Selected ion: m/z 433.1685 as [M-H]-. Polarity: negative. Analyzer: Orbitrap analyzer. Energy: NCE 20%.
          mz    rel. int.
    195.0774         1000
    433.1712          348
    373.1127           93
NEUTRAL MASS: 434.1754
PRECURSOR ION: C24H22FN4O3-
FORMULA: C24H23FN4O3
RDBE: 15
GROUPS: ester; urea; benzene ring; pyrazole; aryl fluoride
SMILES: CC1=C(C(=O)OC(C)C)C(c2cn(-c3ccccc3)nc2-c2ccc(F)cc2)NC(=O)N1
